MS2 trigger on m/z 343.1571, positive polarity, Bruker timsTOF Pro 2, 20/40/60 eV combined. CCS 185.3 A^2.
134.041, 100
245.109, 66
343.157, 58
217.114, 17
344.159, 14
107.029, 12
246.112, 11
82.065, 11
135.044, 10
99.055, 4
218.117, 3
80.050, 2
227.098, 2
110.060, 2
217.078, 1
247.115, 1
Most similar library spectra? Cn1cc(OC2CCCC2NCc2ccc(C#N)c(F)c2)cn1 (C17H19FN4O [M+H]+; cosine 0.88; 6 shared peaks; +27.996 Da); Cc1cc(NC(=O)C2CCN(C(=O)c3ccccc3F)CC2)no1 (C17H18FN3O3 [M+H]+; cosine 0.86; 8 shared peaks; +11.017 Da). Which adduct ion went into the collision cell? [M+H]+. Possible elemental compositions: C18H19FN4O2 (+1.8 ppm), C13H19F5N4O (+5.6 ppm), C15H20F6N2 (-9.5 ppm); 56 CHNOPSFCl formulas within 10 ppm. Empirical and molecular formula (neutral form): C18H19FN4O2. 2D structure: n1oc(C)cc1NC(=O)C1CCN(Cc2ccc(C#N)cc2F)CC1.
